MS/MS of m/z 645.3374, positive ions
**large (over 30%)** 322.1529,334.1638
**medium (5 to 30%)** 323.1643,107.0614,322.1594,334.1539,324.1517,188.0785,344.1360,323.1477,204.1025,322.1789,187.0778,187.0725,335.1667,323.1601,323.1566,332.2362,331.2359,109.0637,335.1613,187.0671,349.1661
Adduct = [2M+Na]+
Neutral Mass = 311.1746
Formula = C17H21N5O
Fragments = 334.1638 C17H21N5NaO+, 107.0614 C6H7N2+
Groups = amide; benzene ring; imidazole; pyrazole
Smiles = CCn1nc(C)cc1C(=O)Nc1nc2cc(C)ccc2n1CC
Instrument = Bruker timsTOF Pro 2
Collision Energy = 40 eV
